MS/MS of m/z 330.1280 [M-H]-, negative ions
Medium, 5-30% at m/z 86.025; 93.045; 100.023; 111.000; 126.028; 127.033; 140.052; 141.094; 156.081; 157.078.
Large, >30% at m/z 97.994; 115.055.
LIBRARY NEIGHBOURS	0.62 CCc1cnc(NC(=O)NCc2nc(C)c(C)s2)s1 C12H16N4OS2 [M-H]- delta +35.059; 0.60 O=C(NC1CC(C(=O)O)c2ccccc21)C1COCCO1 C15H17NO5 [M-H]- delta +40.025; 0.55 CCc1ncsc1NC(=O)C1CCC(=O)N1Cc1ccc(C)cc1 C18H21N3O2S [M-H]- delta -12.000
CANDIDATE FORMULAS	C17H21N3O2S (-0.5 ppm), C14H22FN3O3S (-4.0 ppm), C14H23Cl2N5 (+6.7 ppm); 53 CHNOPSFCl formulas within 10 ppm
FORMULA	C17H21N3O2S
FRAGMENTS	127.033 C5H7N2S-, 115.055 C9H7-, 97.994 C3H2N2S-
SMILES	CCc1cnc(NC(=O)N(CCO)C2CCc3ccccc32)s1
NAME	1-(2,3-dihydro-1H-inden-1-yl)-3-(5-ethyl-1,3-thiazol-2-yl)-1-(2-hydroxyethyl)urea
INSTRUMENT	Bruker timsTOF Pro 2
COLLISION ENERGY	60 eV
CCS	185.9
